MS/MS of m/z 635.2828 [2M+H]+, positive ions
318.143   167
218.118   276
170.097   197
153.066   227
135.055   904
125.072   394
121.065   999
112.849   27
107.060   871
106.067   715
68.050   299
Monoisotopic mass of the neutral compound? 317.1376
Molecular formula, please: C16H19N3O4
Identify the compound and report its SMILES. Cc1ccc(OCC(=O)NC2COCC2Oc2cn[nH]c2)cc1
Instrument: Bruker timsTOF Pro 2
CE: 60 eV
Collision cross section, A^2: 243.2
